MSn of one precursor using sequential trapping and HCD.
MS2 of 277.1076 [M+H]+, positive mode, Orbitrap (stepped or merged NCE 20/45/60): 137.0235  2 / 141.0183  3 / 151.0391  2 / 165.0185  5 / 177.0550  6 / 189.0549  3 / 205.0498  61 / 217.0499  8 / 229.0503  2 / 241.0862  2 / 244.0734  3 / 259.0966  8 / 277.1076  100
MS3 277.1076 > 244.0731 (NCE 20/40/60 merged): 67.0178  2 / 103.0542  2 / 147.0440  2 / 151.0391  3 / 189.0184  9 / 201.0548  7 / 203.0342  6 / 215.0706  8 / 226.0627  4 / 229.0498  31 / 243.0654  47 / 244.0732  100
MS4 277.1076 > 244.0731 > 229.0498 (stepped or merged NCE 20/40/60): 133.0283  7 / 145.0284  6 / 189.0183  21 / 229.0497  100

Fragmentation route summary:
C15H17O5+ -(CH5O)-> C14H12O4+ -(CH3)-> C13H9O4+
Question: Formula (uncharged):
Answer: C15H16O5
Question: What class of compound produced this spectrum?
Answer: Organoheterocyclic compounds > Benzopyrans > 1-benzopyrans
Question: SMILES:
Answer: o1c(C)cc(=O)c2c(O)c3c(cc12)OC(C(C)(C)O)C3
Question: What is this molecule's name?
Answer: Visammiol
Question: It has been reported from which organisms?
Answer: Ammi visnaga, Angelica lucida, Angelica japonica and others
